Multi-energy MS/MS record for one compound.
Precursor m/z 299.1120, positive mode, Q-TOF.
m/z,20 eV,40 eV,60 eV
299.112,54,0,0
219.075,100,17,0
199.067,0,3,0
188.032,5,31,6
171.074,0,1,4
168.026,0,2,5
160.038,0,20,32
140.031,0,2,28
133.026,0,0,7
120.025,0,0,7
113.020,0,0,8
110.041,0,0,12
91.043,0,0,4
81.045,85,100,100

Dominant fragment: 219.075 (C9H10F3N2O+) at low energy, 81.045 (C4H5N2+) at high energy.
1. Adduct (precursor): [M+H]+
2. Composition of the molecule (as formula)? C13H13F3N4O
3. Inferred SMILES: Cc1nc(C(F)(F)F)ccc1C(=O)N(C)Cc1c[nH]cn1
